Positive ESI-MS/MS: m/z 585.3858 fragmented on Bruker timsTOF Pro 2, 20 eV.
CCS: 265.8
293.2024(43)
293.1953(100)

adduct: [2M+H]+
formula: C15H24N4O2
fragments: 293.1953 C15H25N4O2+
rdbe: 6
